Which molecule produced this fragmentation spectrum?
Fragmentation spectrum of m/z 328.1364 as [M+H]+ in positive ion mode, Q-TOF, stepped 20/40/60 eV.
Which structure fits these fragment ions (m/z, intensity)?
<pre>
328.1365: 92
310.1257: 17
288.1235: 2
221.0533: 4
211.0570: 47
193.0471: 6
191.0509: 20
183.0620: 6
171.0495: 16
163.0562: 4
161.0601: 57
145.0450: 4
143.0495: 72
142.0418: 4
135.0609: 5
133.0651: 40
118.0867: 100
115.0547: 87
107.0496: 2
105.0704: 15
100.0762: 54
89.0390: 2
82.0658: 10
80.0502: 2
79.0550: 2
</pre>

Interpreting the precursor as [M+H]+ gives M = 328.1364 - 1.0073, i.e. 327.1291 Da.
Within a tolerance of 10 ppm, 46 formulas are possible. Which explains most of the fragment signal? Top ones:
C11H17N7O5 0.0 ppm, 93%
C16H19F2NO4 +2.8 ppm, 99%
C19H18FNO3 +6.3 ppm, 98%
Given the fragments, C16H19F2NO4 is the most plausible formula (+2.8 ppm; RDBE 7).
Product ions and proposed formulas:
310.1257 C16H18F2NO3+, loss of water (H2O)
211.0570 C11H9F2O2+, loss of C5H11NO2
161.0601 C10H9O2+, loss of C6H11F2NO2
143.0495 C10H7O+, loss of C6H13F2NO3
133.0651 C9H9O+, loss of C7H11F2NO3
118.0867 C5H12NO2+, loss of C11H8F2O2
115.0547 C9H7+, loss of C7H13F2NO4
105.0704 C8H9+, loss of C8H11F2NO4
100.0762 C5H10NO+, loss of C11H10F2O3
Substructures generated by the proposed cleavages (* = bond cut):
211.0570 *C(=O)C1CC1c1ccc(OC(F)F)cc1
161.0601 *Oc1ccc(C2CC2C(*)=O)cc1
143.0495 *C(=O)C1CC1c1ccc(*)cc1
133.0651 *Oc1ccc(C2CC2*)cc1
Our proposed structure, FC(F)Oc1ccc(C2CC2C(=O)N2CC(O)CC2CO)cc1, matches the formula C16H19F2NO4.
